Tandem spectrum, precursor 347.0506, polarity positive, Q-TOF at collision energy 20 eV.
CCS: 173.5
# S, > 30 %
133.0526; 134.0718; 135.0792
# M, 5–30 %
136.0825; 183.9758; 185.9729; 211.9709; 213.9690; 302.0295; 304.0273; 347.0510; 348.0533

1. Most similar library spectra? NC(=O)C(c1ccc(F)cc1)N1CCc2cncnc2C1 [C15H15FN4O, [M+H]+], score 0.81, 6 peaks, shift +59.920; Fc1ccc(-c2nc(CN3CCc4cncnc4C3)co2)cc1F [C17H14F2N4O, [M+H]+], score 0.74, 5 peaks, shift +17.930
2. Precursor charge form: [M+H]+
3. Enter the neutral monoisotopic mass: 346.0429
4. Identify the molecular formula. C15H15BrN4O
5. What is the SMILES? NC(=O)C(c1ccc(Br)cc1)N1CCc2cncnc2C1
6. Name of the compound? 2-(4-bromophenyl)-2-{5H,6H,7H,8H-pyrido[3,4-d]pyrimidin-7-yl}acetamide
